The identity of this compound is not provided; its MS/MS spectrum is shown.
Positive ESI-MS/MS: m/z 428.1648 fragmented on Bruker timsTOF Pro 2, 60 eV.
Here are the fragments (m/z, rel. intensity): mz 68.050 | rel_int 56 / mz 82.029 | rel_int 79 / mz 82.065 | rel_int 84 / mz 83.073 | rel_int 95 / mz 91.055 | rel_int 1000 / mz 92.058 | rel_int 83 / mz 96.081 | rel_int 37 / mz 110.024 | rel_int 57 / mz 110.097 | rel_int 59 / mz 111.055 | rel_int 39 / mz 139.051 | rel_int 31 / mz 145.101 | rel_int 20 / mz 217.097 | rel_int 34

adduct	[M+H]+
fragments	111.055 C5H7N2O+, 110.097 C7H12N+, 110.024 C5H4NO2+, 91.055 C7H7+, 83.073 C5H9N+, 82.065 C5H8N+, 82.029 C4H4NO+, 68.050 C4H6N+
formula	C22H25N3O4S
smiles	O=C1CC(N2CCC(NS(=O)(=O)c3ccccc3)CC2)C(=O)N1Cc1ccccc1
